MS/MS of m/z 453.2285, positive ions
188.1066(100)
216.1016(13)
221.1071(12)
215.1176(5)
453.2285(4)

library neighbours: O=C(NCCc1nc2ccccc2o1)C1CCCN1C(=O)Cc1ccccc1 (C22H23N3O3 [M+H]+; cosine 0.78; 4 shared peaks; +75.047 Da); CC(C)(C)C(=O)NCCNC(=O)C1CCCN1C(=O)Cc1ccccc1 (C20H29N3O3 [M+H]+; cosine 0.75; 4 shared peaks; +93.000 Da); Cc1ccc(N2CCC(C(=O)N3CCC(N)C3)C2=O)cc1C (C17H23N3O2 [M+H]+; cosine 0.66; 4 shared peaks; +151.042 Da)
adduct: [M+H]+
neutral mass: 452.2212
formula: C28H28N4O2
fragments: 221.1071 C15H13N2+; 216.1016 C13H14NO2+; 215.1176 C13H15N2O+; 188.1066 C12H14NO+
smiles: CC(C)C(C(=O)NC(Cc1ccccc1)c1nc2ccccc2[nH]1)N1Cc2ccccc2C1=O
instrument: Orbitrap ID-X
collision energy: NCE 30%
